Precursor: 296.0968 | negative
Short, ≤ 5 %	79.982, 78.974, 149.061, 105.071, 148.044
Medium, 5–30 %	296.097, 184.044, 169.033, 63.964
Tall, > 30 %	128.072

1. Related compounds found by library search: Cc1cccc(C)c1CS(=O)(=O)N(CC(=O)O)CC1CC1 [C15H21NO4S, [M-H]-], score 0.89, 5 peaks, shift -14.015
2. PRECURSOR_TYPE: [M-H]-
3. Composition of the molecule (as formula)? C14H19NO4S
4. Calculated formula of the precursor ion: C14H18NO4S-
5. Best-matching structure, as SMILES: Cc1ccccc1CS(=O)(=O)NC1(C(=O)O)CCCC1
6. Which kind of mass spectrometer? Bruker timsTOF Pro 2
7. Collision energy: 20/40/60 eV combined
8. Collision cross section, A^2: 167.1
